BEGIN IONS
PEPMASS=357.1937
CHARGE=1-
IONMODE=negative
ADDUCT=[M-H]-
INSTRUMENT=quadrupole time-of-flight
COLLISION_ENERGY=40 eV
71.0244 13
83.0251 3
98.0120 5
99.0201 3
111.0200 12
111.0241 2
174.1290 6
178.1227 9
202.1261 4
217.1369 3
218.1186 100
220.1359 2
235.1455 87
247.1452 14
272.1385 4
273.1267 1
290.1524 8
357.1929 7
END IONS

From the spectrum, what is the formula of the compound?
C19H26N4O3
Output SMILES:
O=C(CNC(=O)C12CC3CC(CC(C3)C1)C2)NCc1nc(C2CC2)no1
